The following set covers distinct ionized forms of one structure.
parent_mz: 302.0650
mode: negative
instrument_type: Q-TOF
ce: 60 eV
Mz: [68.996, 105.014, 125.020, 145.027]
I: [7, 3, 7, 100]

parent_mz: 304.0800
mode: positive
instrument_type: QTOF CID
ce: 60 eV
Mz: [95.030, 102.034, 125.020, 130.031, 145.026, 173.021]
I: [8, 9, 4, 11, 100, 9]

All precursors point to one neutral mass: 303.0723 from 302.0650 as [M-H]-; 303.0727 from 304.0800 as [M+H]+.
Elemental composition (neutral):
C13H12F3NO4
Fragment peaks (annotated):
from the [M+H]+ precursor, 173.021 C8H4F3O+; 145.026 C7H4F3+
Assigned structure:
O=C(O)C1CN(C(=O)c2ccccc2C(F)(F)F)CCO1
